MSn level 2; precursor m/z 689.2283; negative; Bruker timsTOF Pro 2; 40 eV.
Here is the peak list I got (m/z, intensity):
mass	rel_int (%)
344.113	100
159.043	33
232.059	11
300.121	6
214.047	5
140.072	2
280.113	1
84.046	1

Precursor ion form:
[2M-H]-
From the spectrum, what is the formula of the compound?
C16H18F3NO4
SMILES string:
O=C(O)CN(Cc1ccc(C(F)(F)F)cc1)C(=O)C1CCCOC1
